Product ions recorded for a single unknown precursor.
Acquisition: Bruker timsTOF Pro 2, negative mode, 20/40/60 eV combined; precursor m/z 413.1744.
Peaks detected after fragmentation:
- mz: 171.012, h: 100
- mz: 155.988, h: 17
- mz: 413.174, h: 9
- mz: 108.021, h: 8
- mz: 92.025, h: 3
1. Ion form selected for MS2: [M+HCOO]-
2. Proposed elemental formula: C18H28N2O4S
3. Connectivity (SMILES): CC1CCCN(C(=O)CCCOc2ccc(S(C)(=O)=O)cc2)C1CN
